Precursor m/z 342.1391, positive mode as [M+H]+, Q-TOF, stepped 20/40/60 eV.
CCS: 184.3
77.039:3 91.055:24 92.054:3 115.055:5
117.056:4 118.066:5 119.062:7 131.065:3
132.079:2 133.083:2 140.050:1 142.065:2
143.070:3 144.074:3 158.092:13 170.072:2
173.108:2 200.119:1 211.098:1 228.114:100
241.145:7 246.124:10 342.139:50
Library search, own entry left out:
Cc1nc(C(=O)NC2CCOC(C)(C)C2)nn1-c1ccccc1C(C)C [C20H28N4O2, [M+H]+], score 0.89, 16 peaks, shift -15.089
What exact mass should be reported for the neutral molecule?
341.1310
Molecular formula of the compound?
C17H19N5OS
Major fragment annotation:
241.145 C14H17N4+; 228.114 C13H14N3O+; 91.055 C7H7+
Structure, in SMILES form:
c1ccc(-n2nc(C(=O)N(C)c3nccs3)nc2C)c(C(C)C)c1
